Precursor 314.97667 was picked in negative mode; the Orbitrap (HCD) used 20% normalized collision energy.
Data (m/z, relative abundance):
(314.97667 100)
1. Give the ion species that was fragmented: [M-H]-
2. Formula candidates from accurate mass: C12H10Cl2N2O2S (-0.2 ppm), C15H5FO5S (-0.7 ppm), C11H4N6O2S2 (+0.7 ppm), C9H3F6N2O2P (+1.0 ppm), C10H8F4O3S2 (-3.6 ppm); 44 CHNOPSFCl formulas within 5 ppm
3. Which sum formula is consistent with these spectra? C12H10Cl2N2O2S
4. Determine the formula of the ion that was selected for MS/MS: C12H9Cl2N2O2S-
